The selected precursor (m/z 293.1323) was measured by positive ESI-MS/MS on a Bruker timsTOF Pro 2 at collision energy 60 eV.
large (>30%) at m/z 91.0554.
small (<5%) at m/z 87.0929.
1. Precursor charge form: [M+H]+
2. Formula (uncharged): C15H20N2O2S
3. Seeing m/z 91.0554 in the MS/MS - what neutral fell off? C8H14N2O2S
4. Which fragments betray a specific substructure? 91.0554 = benzyl/tropylium
5. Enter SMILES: O=C(C)N1CCN(C(=O)CSCc2ccccc2)CC1
6. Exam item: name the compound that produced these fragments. 1-(4-acetylpiperazin-1-yl)-2-(benzylsulfanyl)ethan-1-one
